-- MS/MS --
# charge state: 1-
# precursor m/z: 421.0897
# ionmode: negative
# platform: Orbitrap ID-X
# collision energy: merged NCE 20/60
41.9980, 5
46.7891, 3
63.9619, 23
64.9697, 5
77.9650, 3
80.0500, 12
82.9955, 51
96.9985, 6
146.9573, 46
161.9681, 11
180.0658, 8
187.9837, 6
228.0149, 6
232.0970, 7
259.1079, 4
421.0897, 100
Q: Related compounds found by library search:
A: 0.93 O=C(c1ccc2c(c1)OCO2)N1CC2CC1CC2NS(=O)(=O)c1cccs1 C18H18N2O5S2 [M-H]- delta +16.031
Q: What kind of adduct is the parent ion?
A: [M-H]-
Q: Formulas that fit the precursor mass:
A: C19H22N2O5S2 (-0.1 ppm), C25H12F2N4O (-2.2 ppm), C24H19FO4S (-4.3 ppm), C23H20ClN2O2P (+4.5 ppm); 130 CHNOPSFCl formulas within 5 ppm
Q: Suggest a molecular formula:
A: C19H22N2O5S2
Q: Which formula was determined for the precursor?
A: C19H21N2O5S2-
Q: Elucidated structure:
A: c1(C(=O)N2CC3CC2CC3NS(=O)(=O)c2cccs2)cc(OC)cc(OC)c1
